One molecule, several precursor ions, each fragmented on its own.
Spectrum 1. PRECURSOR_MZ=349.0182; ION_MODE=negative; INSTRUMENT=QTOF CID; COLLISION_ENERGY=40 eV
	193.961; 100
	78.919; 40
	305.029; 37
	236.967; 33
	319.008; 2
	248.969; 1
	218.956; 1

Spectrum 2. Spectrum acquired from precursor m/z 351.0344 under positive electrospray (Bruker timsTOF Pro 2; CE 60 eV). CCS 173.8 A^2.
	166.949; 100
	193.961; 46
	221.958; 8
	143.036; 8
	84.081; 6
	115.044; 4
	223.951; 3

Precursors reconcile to 350.0255 from 349.0182 as [M-H]-; 350.0271 from 351.0344 as [M+H]+.
Best-fit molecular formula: C15H15BrN2O3. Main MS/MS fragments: from the [M+H]+ precursor, 221.958 C9H5BrNO+; 193.961 C8H5BrN+; 115.044 C8H5N+; 84.081 C5H10N+. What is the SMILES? CC1(C(=O)O)CCN(C(=O)c2cc3ccc(Br)cc3[nH]2)C1.
